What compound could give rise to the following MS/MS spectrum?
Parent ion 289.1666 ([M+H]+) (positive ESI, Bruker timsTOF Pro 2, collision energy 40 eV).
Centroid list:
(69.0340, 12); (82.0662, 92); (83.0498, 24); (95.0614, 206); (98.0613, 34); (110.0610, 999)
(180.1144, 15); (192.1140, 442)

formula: C15H20N4O2
smiles: C1CN(Cc2nc(C)c(C)o2)CC1c1nc(C2CC2)no1
